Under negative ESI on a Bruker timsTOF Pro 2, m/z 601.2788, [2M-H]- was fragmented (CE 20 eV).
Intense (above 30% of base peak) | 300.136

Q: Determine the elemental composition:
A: C16H19N3O3
Q: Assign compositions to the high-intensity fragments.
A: 300.136 C16H18N3O3-
